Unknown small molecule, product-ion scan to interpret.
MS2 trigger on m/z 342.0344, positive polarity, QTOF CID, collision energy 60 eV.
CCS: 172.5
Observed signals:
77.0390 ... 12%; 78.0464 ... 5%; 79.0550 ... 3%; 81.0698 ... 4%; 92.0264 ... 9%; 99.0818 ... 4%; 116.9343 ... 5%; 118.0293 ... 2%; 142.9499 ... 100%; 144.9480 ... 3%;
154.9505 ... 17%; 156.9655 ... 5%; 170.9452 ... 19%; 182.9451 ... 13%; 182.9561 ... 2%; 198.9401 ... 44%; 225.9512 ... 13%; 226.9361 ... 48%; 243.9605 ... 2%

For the [M+H]+ case the neutral comes to 342.0344 - 1.0073 = 341.0271 Da.
Allowing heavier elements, C14H16BrNO4 fits at +2.5 ppm (RDBE 7).
Main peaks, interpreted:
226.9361 C8H4BrO3+, loss of C6H13NO
225.9512 C8H5BrNO2+, loss of C6H12O2
198.9401 C7H4BrO2+, loss of C7H13NO2
182.9451 C7H4BrO+, loss of C7H13NO3
170.9452 C6H4BrO+, loss of C8H13NO3
154.9505 C6H4Br+, loss of C8H13NO4
77.0390 C6H5+, loss of C8H12BrNO4; phenyl
Matched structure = 3-bromo-5-[(3-methyloxan-3-yl)carbamoyl]benzoic acid, C14H16BrNO4, CC1(NC(=O)c2cc(Br)cc(C(=O)O)c2)CCCOC1
